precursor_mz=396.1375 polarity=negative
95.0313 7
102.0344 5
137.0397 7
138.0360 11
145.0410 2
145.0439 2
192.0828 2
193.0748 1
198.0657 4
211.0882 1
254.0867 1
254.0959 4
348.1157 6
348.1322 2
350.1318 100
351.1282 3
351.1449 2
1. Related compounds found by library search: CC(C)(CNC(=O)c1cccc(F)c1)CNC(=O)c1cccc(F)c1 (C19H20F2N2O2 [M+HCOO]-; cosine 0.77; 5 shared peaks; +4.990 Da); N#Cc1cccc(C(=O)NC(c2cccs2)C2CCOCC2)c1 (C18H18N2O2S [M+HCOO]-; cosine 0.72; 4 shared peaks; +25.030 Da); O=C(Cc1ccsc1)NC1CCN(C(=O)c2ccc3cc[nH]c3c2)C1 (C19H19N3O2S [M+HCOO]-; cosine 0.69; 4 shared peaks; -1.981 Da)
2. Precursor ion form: [M+HCOO]-
3. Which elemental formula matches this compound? C20H18FN3O2
4. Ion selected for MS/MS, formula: C21H19FN3O4-
5. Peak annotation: 350.1318 C20H17FN3O2-, 198.0657 C11H8N3O-, 138.0360 C7H5FNO-, 102.0344 C7H4N-, 95.0313 C6H4F-
6. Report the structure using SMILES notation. c1(C#N)cccc(C(=O)N2CCC(NC(=O)c3ccc(F)cc3)CC2)c1
7. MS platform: Bruker timsTOF Pro 2
8. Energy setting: 20/40/60 eV combined
9. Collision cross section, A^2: 196.9
